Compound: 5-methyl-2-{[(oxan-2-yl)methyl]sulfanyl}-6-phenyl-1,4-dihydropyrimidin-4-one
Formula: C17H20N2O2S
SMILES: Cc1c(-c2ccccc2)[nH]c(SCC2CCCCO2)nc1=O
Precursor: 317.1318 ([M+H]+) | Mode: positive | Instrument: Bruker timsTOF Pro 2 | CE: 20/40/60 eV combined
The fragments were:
# peak_mz  rel_int
79.054  5
81.070  9
85.970  3
91.055  3
99.081  8
105.034  2
115.055  8
117.070  9
160.077  3
202.032  5
219.059  44
221.057  3
317.132  100
